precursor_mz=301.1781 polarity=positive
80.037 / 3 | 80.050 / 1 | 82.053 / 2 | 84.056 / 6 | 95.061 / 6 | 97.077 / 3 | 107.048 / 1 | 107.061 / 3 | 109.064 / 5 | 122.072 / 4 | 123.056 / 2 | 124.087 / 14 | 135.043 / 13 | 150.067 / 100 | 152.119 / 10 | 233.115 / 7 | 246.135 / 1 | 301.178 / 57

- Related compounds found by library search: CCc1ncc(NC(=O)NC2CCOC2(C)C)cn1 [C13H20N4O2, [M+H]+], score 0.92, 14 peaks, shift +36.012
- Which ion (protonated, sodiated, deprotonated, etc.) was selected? [M+H]+
- Neutral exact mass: 300.1699
- Possible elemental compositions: C15H20N6O (+3.2 ppm), C11H25FN2O6 (+3.9 ppm), C9H22F2N6O3 (-4.4 ppm), C14H24N2O5 (+7.7 ppm), C12H24N6OS (-8.0 ppm); 22 CHNOPSFCl formulas within 10 ppm
- Empirical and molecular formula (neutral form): C15H20N6O
- Annotate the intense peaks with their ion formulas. 233.115 C10H13N6O+; 152.119 C8H14N3+; 150.067 C7H8N3O+; 124.087 C6H10N3+; 84.056 C3H6N3+
- List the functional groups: urea; pyrazole; pyrimidine
- Report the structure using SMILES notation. CCc1ncc(NC(=O)Nc2cnn(C3CCCC3)c2)cn1
- MS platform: Bruker timsTOF Pro 2
- Collision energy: 20/40/60 eV combined
- CCS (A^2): 182.8
